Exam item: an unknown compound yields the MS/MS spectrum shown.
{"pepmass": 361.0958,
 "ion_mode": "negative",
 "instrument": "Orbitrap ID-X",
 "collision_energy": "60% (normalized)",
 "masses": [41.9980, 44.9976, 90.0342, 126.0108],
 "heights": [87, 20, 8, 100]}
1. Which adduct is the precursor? [M+HCOO]-
2. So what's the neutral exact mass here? 316.0979
3. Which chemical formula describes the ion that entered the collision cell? C18H18ClN2O4-
4. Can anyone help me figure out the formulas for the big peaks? 90.0342 C6H4N-; 41.9980 CNO-
5. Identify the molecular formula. C17H17ClN2O2
6. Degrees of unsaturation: 10
7. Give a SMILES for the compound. O=C(NCC1(O)CCc2ccccc21)Nc1ccccc1Cl
